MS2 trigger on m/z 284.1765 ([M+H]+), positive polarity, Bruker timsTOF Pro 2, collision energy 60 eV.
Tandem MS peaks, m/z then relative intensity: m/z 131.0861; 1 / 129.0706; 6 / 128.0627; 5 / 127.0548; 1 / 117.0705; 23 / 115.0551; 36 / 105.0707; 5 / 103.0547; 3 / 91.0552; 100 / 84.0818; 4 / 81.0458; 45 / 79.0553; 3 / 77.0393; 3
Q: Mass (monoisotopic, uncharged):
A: 283.1685
Q: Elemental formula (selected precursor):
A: C17H22N3O+
Q: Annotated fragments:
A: 115.0551 C9H7+, 91.0552 C7H7+, 81.0458 C4H5N2+
Q: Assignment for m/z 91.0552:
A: C7H7+
Q: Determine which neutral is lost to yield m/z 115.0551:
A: C8H15N3O
Q: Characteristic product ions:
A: 91.0552 = benzyl/tropylium, 77.0393 = phenyl
Q: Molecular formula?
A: C17H21N3O
Q: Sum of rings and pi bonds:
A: 9
Q: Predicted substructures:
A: amide; benzene ring; pyrrolidine; pyrazole
Q: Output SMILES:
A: O=C(Cn1cccn1)N1CCCC1CCc1ccccc1
